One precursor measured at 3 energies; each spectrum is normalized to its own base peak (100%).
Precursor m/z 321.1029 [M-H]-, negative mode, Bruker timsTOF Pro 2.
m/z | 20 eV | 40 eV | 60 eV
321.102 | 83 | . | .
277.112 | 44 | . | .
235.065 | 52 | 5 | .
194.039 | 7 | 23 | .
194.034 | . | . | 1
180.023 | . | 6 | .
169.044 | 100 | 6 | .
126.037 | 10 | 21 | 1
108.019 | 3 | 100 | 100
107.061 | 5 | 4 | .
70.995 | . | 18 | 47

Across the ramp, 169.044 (C7H9N2OS-) is the base peak at the low end and 108.019 (C4H2N3O-) at the high end.
Question: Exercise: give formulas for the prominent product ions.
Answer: 277.112 C13H17N4OS-, 235.065 C10H11N4OS-, 169.044 C7H9N2OS-, 126.037 C6H8NS-, 108.019 C4H2N3O-
Question: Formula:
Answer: C14H18N4O3S
Question: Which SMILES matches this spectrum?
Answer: CCc1nc(C)c(C(=O)Nc2ccn(C(C)(C)C(=O)O)n2)s1
